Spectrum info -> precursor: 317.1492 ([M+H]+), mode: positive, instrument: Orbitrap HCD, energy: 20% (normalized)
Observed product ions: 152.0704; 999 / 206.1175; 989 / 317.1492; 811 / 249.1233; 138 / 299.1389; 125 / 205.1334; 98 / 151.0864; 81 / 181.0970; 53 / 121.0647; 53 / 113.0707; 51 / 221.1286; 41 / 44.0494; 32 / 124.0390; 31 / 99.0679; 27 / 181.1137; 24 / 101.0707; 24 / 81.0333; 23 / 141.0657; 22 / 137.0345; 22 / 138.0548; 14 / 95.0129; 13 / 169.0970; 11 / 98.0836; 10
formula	C17H20N2O4
smiles	Cc1ccccc1OCC(=O)NCCCNC(=O)c1ccco1
